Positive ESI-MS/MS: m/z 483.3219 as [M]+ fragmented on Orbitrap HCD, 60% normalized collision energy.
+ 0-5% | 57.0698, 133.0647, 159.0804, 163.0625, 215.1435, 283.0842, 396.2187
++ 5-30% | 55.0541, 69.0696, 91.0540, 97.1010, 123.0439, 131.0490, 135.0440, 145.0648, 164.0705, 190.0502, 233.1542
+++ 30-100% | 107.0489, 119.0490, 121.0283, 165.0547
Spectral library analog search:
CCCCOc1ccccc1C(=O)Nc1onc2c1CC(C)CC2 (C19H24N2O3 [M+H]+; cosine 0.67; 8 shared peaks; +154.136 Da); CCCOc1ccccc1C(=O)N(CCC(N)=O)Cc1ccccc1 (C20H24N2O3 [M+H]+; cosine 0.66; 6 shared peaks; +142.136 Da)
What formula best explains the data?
C29H43N2O4+
Which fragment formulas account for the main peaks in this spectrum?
164.0705 C9H10NO2+; 145.0648 C10H9O+; 131.0490 C9H7O+; 121.0283 C7H5O2+; 119.0490 C8H7O+; 107.0489 C7H7O+; 69.0696 C5H9+; 55.0541 C4H7+
Any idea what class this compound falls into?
Benzene and substituted derivatives / Anilides
Output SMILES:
CCCCCCCCOc1ccccc1C(=O)Nc1ccc(C(=O)OCC[N+](C)(CC)CC)cc1
Can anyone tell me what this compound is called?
Otilonium
